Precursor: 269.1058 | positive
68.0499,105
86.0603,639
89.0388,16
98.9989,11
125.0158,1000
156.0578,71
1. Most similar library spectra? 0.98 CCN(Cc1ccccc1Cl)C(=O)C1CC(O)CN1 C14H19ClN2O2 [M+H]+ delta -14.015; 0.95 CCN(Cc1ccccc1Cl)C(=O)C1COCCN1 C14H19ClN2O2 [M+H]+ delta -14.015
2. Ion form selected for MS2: [M+H]+
3. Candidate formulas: C13H17ClN2O2 (+2.5 ppm), C11H13FN4O3 (+5.1 ppm), C11H21FO2S2 (+6.8 ppm), C8H17FN4O3S (-7.5 ppm), C9H21N2O3PS (-9.4 ppm); 23 CHNOPSFCl formulas within 10 ppm
4. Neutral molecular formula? C13H17ClN2O2
5. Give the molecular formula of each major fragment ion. 125.0158 C7H6Cl+; 86.0603 C4H8NO+; 68.0499 C4H6N+
6. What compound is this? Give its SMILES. C1(C(=O)N(C)Cc2ccccc2Cl)CC(O)CN1
7. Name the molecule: N-[(2-chlorophenyl)methyl]-4-hydroxy-N-methylpyrrolidine-2-carboxamide
8. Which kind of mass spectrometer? Bruker timsTOF Pro 2
9. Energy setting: 40 eV
10. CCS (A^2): 160.8
